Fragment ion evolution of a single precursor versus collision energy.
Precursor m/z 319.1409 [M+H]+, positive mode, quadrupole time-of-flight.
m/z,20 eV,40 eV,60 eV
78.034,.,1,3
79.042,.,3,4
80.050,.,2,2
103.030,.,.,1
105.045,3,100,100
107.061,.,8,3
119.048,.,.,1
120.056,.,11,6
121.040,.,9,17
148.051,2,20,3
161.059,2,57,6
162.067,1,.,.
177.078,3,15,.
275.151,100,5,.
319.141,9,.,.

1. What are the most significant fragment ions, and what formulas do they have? 275.151 C14H19N4O2+, 177.078 C8H9N4O+, 148.051 C7H6N3O+, 120.056 C6H6N3+
2. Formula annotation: C15H18N4O4
3. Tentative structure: CC(C)(C)C(C(=O)O)C(=O)NCc1nc(-c2ccncc2)no1
4. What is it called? 3,3-dimethyl-2-({[3-(pyridin-4-yl)-1,2,4-oxadiazol-5-yl]methyl}carbamoyl)butanoic acid
